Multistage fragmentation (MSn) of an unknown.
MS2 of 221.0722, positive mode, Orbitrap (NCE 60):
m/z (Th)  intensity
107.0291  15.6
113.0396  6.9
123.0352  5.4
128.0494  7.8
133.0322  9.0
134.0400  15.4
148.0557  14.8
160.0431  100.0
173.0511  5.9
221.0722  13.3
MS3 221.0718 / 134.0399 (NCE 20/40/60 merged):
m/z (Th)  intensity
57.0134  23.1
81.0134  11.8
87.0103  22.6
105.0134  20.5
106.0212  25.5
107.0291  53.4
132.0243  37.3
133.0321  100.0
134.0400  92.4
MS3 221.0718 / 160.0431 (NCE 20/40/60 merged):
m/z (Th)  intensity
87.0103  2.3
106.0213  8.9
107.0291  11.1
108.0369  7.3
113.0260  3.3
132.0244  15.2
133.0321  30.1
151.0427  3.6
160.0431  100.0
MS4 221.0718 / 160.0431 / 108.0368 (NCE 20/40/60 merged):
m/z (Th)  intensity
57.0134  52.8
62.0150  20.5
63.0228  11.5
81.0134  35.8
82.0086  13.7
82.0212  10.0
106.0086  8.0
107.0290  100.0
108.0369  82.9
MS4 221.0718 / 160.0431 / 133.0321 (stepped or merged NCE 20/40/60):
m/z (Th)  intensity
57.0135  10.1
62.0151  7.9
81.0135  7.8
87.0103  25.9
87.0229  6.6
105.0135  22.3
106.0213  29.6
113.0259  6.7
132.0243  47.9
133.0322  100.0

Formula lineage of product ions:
C11H10FN2O2+, minus C2H5O2 gives C9H5FN2+, minus C2N2 gives C7H5F+
C11H10FN2O2+, minus C2H5O2 gives C9H5FN2+, minus CHN gives C8H4FN+
adduct: [M+H]+
formula: C11H9FN2O2
smiles: Cc1cc(C(=O)O)nn1-c1cccc(F)c1
